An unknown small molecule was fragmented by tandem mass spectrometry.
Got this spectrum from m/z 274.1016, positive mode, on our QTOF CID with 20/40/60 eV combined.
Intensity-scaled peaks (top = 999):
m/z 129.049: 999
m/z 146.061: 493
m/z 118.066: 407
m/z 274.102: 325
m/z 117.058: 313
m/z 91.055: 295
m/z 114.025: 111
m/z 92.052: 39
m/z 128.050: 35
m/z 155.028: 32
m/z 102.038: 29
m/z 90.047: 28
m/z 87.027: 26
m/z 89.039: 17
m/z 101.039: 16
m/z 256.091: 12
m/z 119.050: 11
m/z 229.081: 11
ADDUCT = [M+H]+
FORMULA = C14H15N3OS
SMILES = CCc1csc(NC(=O)C2CC2c2cccnc2)n1
NAME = N-(4-ethyl-1,3-thiazol-2-yl)-2-(pyridin-3-yl)cyclopropane-1-carboxamide
